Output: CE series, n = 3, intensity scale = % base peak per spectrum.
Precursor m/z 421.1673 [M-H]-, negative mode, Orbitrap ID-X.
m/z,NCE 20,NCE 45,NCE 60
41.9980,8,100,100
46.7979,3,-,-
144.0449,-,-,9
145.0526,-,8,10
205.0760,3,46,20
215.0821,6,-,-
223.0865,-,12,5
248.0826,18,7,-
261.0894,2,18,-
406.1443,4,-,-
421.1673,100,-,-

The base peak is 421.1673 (C26H21N4O2-) when the collision energy is low and 41.9980 (CNO-) when it is high.
What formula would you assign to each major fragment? 261.0894 C16H11N3O-, 248.0826 C15H10N3O-, 205.0760 C14H9N2-, 41.9980 CNO-. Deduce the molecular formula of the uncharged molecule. C26H22N4O2. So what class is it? Quinolines and derivatives. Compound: N-[2-(5-METHOXY-1H-INDOL-3-YL)ETHYL]-2-(PYRIDIN-2-YL)QUINOLINE-4-CARBOXAMIDE. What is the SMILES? COc1ccc2[nH]cc(CCNC(=O)c3cc(-c4ccccn4)nc4ccccc34)c2c1.
